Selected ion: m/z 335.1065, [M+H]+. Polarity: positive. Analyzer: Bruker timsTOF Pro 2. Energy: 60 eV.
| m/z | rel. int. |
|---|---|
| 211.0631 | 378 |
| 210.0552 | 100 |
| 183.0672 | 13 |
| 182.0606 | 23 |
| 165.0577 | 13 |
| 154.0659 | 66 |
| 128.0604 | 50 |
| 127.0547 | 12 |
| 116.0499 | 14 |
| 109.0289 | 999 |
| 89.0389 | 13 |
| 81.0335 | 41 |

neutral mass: 334.0987
precursor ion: C16H19N2O4S+
formula: C16H18N2O4S
rdbe: 9
smiles: CCNS(=O)(=O)c1ccc2c(c1)N(C(=O)c1occc1C)CC2
